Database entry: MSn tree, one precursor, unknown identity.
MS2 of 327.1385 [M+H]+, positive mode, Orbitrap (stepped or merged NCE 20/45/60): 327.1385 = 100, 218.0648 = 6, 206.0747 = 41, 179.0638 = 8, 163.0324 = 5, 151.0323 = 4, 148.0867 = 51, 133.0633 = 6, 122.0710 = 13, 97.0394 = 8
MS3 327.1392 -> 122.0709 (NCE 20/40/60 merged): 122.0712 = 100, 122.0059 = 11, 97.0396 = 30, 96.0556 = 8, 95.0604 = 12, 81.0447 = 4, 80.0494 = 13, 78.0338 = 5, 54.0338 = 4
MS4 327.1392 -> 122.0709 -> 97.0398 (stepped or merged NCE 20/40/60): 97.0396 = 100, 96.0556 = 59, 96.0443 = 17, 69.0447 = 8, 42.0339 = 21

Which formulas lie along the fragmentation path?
C16H19N6S+ -(C10H11N3S)-> C6H8N3+
FORMULA	C16H18N6S
SMILES	C1CN(c2ncccn2)CCN1c1nc(CC)nc2sccc12
